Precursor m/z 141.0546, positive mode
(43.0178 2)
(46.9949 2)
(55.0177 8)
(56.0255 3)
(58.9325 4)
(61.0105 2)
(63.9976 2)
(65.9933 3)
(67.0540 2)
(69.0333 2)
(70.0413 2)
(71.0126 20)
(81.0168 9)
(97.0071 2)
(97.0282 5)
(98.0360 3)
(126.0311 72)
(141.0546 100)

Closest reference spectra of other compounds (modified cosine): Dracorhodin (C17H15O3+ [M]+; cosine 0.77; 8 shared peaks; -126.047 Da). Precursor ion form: [M+H]+. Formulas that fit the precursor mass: C7H8O3 (-0.1 ppm), C5H10F2S (+1.4 ppm). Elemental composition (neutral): C7H8O3. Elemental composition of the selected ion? C7H9O3+. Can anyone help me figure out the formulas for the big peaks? 126.0311 C6H6O3+; 97.0282 C5H5O2+. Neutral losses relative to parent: CH3 (a methyl radical) to 126.0311. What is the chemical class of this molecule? Organoheterocyclic compounds > Pyrans > Pyranones and derivatives. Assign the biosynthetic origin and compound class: Polyketides > Cyclic polyketides > 4-pyrone derivatives. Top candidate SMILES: Oc1c(CC)occc1=O. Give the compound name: Ethyl maltol. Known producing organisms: Mangifera indica. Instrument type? Orbitrap ID-X. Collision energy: stepped or merged NCE 20/45/60.
